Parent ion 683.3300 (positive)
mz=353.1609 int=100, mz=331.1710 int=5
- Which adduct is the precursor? [2M+Na]+
- Determine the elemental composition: C17H22N4O3
- What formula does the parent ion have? C34H44N8NaO6+
- MS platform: Bruker timsTOF Pro 2
- Which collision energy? 20 eV
- Collision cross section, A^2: 251.4
